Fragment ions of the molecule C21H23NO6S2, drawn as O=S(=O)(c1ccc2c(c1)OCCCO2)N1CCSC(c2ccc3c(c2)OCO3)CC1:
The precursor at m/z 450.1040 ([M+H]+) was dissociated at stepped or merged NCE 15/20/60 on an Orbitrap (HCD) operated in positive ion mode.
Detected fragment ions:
# above 30% of base peak
302.0517, 88.0213, 149.0595
# 5-30%
161.0595, 213.0218, 167.0703, 107.0124
